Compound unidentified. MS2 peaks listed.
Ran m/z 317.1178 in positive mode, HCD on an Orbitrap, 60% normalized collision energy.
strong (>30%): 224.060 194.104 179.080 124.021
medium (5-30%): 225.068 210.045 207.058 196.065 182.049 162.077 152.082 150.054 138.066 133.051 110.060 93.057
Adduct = [M+H]+
Formula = C14H16N6OS
Smiles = COc1nn(C)cc1-c1nnc(SCc2ccccn2)n1C
